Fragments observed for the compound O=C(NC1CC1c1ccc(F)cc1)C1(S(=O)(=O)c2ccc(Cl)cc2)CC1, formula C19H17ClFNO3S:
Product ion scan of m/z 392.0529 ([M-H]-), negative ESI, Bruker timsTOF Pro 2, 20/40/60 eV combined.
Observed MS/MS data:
111.0008/34 = C6H4Cl-,
174.9618/100 = C6H4ClO2S-,
194.0378/27,
214.9926/10,
214.9972/8,
260.0641/60
